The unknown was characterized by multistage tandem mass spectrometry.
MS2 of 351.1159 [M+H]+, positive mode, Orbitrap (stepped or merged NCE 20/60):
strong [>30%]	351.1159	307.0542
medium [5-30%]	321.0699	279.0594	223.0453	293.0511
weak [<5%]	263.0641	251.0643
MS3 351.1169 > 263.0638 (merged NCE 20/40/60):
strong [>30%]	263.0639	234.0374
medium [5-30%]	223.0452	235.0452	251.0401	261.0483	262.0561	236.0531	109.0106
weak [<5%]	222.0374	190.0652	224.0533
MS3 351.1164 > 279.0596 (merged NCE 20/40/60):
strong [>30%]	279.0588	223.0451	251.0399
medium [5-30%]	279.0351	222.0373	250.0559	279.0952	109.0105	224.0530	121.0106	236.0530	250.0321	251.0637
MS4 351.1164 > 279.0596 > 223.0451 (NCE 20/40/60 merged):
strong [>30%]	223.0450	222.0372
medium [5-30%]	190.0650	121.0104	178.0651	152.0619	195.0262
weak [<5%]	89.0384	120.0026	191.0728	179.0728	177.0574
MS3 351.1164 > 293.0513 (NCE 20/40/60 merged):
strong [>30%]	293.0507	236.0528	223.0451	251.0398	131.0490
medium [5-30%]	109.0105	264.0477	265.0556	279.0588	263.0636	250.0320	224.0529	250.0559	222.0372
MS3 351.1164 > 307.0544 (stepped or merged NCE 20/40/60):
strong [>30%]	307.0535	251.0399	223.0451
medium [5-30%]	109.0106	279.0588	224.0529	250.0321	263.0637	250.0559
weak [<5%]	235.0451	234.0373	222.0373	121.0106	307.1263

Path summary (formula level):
C20H19N2O2S+ -(C4H8O2)-> C16H11N2S+
C20H19N2O2S+ -(C4H8O)-> C16H11N2OS+
C20H19N2O2S+ -(C3H8)-> C17H11N2O2S+
Formula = C20H18N2O2S
Class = Coumarins and derivatives
Smiles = CCN(CC)c1ccc2cc(-c3nc4ccccc4s3)c(=O)oc2c1
Name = Coumarin 6
Main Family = Apiaceae
